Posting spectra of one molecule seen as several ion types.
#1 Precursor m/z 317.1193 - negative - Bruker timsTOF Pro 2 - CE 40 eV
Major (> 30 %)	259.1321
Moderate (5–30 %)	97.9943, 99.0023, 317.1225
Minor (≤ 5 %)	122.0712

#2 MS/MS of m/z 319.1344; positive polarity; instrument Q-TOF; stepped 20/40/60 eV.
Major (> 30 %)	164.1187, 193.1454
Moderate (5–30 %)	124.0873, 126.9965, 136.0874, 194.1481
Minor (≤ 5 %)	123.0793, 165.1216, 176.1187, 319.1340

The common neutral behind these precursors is 318.1266 from 317.1193 as [M-H]-, 318.1271 from 319.1344 as [M+H]+.
- Which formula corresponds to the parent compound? C14H18N6OS
- Main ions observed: from the [M-H]- precursor, 99.0023 C3H3N2S-, 97.9943 C3H2N2S-
- Identify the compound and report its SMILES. O=C(Nc1nccs1)N1CCCC(c2nnc3n2CCC3)C1
- What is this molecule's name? 3-{5H,6H,7H-pyrrolo[2,1-c][1,2,4]triazol-3-yl}-N-(1,3-thiazol-2-yl)piperidine-1-carboxamide
